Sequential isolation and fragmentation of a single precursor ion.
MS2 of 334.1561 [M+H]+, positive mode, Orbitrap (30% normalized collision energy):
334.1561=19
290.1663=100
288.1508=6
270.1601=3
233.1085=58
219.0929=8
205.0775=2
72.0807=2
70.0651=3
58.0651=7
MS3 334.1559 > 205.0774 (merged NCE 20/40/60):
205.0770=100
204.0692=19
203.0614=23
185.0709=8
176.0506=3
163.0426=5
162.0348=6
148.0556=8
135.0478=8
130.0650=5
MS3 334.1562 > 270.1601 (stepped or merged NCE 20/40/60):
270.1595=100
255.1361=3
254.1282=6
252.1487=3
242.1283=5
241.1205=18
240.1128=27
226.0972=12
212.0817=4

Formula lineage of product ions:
C17H21FN3O3+ -(C6H11NO2)-> C11H10FN2O+
C17H21FN3O3+ -(CHFO2)-> C16H20N3O+
1. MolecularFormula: C17H20FN3O3
2. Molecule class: Quinolines and derivatives / Quinoline carboxylic acids
3. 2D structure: Fc1cc2c(=O)c(C(=O)O)cn(CC)c2cc1N1CCN(C)CC1
4. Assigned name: Pefloxacin
